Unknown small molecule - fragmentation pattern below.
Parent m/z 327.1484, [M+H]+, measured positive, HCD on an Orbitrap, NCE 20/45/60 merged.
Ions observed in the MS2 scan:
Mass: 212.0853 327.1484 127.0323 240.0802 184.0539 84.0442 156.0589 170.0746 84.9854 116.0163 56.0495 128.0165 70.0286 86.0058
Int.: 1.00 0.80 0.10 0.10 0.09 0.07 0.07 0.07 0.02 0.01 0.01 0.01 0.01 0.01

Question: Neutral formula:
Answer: C14H22N4O3S
Question: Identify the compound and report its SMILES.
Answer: C1C(C(=O)N2CCOCC2)OCCN1c1nnc(C(C)C)s1
